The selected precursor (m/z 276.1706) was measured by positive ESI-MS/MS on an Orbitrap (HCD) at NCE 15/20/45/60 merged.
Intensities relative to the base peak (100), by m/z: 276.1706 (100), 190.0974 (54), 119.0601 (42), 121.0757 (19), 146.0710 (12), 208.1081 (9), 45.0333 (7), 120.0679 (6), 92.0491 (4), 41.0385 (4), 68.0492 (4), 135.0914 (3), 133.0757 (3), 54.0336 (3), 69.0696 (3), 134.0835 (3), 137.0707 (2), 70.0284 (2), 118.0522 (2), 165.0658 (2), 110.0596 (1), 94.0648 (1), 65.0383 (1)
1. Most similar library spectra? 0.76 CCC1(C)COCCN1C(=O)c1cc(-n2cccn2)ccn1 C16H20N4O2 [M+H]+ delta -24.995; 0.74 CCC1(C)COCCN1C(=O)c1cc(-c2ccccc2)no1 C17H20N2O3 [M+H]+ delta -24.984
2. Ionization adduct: [M+H]+
3. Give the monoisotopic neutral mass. 275.1634
4. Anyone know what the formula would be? C15H21N3O2
5. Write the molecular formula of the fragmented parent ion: C15H22N3O2+
6. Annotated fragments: 208.1081 C10H14N3O2+, 190.0974 C10H12N3O+, 146.0710 C8H8N3+, 121.0757 C7H9N2+, 120.0679 C7H8N2+, 119.0601 C7H7N2+, 92.0491 C6H6N+, 45.0333 C2H5O+
7. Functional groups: amide; morpholine; pyrimidine
8. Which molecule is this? 4-(2-cyclopropylpyrimidine-4-carbonyl)-3-ethyl-3-methylmorpholine
9. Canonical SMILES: c1cc(C(=O)N2CCOCC2(C)CC)nc(C2CC2)n1
